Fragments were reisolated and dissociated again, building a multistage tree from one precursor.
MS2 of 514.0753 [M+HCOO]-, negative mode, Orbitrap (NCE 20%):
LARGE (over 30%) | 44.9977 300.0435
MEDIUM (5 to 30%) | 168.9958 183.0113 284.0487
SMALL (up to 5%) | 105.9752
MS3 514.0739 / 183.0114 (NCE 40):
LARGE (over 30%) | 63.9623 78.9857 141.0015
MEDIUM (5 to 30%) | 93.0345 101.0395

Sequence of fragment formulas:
C23H20N3O7S2-, minus C15H13N3O4S gives C8H7O3S-
Formula: C22H19N3O5S2
Smiles: c1nc2cc(OC)c(OC)cc2n1-c1cc(OCc2ccccc2S(C)(=O)=O)c(C#N)s1
